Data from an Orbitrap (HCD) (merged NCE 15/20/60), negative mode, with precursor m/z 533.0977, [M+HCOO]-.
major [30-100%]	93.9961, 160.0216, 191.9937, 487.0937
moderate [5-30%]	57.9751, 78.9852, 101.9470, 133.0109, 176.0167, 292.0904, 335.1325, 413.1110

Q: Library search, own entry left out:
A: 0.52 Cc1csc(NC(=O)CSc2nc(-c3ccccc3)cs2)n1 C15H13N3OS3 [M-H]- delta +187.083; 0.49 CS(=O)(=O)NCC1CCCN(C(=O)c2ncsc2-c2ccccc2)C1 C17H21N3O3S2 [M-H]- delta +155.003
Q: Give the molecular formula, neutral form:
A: C22H24N4O3S3
Q: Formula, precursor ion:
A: C23H25N4O5S3-
Q: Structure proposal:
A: CS(=O)(=O)N1CCN(c2ccccc2NC(=O)CSc2nc(-c3ccccc3)cs2)CC1
Q: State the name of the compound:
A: N-{2-[4-(methylsulfonyl)-1-piperazinyl]phenyl}-2-[(4-phenyl-1,3-thiazol-2-yl)sulfanyl]acetamide
